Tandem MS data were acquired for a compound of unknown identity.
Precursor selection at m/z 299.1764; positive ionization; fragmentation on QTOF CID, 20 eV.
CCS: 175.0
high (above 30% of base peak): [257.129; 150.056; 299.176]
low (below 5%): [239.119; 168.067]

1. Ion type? [M+H]+
2. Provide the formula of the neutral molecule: C18H22N2O2
3. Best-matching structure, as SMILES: Cc1cccc(C(C)C)c1NC(=O)c1coc(C2CCC2)n1
